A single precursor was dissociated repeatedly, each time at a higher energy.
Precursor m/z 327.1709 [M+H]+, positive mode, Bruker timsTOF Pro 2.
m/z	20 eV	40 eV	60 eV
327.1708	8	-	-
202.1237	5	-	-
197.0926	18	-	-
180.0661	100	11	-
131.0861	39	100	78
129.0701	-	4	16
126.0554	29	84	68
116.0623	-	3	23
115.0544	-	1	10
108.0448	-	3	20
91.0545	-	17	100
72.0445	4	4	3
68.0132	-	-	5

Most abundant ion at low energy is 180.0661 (C9H10NO3+); at high energy it is 91.0545 (C7H7+).
FORMULA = C19H22N2O3
NAME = 3-(4-hydroxy-6-methyl-2-oxo-1,2-dihydropyridin-1-yl)-N-(2-methyl-2,3-dihydro-1H-inden-1-yl)propanamide
SMILES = Cc1cc(O)cc(=O)n1CCC(=O)NC1c2ccccc2CC1C
